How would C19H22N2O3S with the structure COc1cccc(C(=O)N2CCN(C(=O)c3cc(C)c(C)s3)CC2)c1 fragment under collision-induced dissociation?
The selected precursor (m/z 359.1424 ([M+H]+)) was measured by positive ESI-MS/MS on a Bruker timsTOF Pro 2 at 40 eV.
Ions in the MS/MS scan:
77.039 52 C6H5+
92.026 22 C6H4O+
107.050 104 C7H7O+
135.045 264 C8H7O2+
139.022 999 C7H7OS+
141.018 47
